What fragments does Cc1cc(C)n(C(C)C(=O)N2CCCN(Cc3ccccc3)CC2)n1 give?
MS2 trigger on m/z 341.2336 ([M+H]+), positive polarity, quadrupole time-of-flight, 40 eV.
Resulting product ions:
**S [> 30 %]** 91.055 [C7H7+],123.092 [C7H11N2+]
**M [5–30 %]** 98.084 [C5H10N2+],213.139 [C14H17N2+]
**W [≤ 5 %]** 126.092 [C7H12NO+],146.097 [C10H12N+],153.103 [C8H13N2O+],154.111 [C8H14N2O+],188.131 [C12H16N2+],189.138 [C12H17N2+],208.145 [C11H18N3O+],341.234 [C20H29N4O+]
